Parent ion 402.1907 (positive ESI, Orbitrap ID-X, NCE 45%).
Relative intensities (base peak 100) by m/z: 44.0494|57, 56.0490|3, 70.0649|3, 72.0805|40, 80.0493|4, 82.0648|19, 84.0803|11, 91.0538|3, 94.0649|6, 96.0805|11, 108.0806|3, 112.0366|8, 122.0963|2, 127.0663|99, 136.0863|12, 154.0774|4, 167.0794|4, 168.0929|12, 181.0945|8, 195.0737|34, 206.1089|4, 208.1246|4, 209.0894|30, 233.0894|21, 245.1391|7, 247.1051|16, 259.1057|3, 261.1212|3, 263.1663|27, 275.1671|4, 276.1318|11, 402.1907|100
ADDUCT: [M+H]+
PRECURSOR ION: C18H24F4N5O+
FORMULA: C18H23F4N5O
SMILES: CCc1ncnc(N2CC3CN(C4CCN(CC(F)(F)F)C4=O)CC3C2)c1F
